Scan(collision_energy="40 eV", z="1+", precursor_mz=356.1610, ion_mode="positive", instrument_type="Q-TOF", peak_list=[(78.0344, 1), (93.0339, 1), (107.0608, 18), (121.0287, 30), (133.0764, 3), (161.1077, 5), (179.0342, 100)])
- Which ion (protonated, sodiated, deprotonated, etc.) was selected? [M+H]+
- Enter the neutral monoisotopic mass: 355.1532
- Parent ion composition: C19H22N3O4+
- Peak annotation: 179.0342 C9H7O4+, 161.1077 C10H13N2+, 133.0764 C8H9N2+, 121.0287 C7H5O2+, 107.0608 C6H7N2+
- Suggest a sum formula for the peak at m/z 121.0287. C7H5O2+
- What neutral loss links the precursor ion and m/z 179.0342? C10H15N3
- Which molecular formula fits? C19H21N3O4
- Count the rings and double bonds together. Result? 11
- Can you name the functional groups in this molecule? carboxylic acid, amide, aniline nitrogen, benzene ring, pyridine, piperidine
- SMILES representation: O=C(O)COc1ccc(C(=O)NC2CCN(c3ccccn3)CC2)cc1
